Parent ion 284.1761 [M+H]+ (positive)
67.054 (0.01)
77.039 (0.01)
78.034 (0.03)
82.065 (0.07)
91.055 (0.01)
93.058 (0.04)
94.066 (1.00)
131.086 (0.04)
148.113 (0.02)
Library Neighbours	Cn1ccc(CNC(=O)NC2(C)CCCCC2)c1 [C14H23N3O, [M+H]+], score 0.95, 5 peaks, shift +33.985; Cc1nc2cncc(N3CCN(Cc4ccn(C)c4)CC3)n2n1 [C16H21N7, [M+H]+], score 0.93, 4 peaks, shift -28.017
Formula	C17H21N3O
Precursor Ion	C17H22N3O+
Smiles	Cn1ccc(CNC(=O)NC2(C)Cc3ccccc3C2)c1
Instrument	Bruker timsTOF Pro 2
Collision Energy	stepped 20/40/60 eV
Ccs	164.9
